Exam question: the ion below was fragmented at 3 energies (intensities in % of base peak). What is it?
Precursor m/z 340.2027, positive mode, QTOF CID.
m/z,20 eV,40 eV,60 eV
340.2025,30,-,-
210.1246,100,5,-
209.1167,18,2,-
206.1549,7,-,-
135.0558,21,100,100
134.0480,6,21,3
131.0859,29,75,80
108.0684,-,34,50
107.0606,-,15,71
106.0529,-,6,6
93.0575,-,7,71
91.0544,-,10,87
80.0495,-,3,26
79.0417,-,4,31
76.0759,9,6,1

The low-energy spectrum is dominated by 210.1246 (C10H16N3O2+), the high-energy spectrum by 135.0558 (C7H7N2O+).
1. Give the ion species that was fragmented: [M+H]+
2. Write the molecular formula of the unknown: C20H25N3O2
3. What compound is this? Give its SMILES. O=C(NCc1ccncc1)N(CCCO)C1CCCc2ccccc21
4. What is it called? 3-(3-hydroxypropyl)-1-[(pyridin-4-yl)methyl]-3-(1,2,3,4-tetrahydronaphthalen-1-yl)urea
